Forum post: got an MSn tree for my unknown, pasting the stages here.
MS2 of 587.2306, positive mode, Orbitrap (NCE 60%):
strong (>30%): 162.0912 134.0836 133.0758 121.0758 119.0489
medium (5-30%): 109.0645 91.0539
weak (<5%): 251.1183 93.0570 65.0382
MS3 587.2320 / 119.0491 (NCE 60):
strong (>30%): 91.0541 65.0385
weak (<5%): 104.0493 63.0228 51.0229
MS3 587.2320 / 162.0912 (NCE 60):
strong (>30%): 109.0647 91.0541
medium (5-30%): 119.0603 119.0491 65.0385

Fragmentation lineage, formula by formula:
C32H35N4O5S+, minus C24H28N4O4S gives C8H7O+
C32H35N4O5S+, minus C22H23N3O4S gives C10H12NO+
{"adduct": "[M+H]+", "formula": "C32H34N4O5S", "smiles": "COc1ccc(-c2cccc(C(=O)N(C)C)c2)cc1S(=O)(=O)Nc1cccc(NCCNC(=O)c2cccc(C)c2)c1", "name": "Orexin 2 Receptor Agonist"}
